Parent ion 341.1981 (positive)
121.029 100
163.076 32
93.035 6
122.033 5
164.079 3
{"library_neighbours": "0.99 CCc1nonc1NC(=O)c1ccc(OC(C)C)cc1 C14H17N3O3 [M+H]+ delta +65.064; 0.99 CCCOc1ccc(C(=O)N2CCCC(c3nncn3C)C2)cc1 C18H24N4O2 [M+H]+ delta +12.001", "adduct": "[M+H]+", "candidate_formulas": "C19H24N4O2 (+2.6 ppm), C19H32OS2 (+4.0 ppm), C13H26F2N4O4 (-4.1 ppm), C15H30ClFN2O3 (-6.1 ppm), C17H34Cl2O2 (-8.1 ppm); 37 CHNOPSFCl formulas within 10 ppm", "formula": "C19H24N4O2", "smiles": "CCCOc1ccc(C(=O)N2CCC(Nc3cccnn3)CC2)cc1", "instrument": "Bruker timsTOF Pro 2", "collision_energy": "40 eV", "ccs": "187.9"}
